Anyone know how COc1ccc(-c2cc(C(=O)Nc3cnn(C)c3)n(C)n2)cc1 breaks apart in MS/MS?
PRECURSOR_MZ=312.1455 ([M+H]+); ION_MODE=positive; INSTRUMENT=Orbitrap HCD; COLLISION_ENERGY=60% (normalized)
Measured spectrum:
+++ (30-100%) | 96.055 [C4H6N3+], 146.060, 146.084 [C9H10N2+], 174.079 [C10H10N2O+], 187.086 [C11H11N2O+], 189.102 [C11H13N2O+]
++ (5-30%) | 121.065, 124.050 [C5H6N3O+]
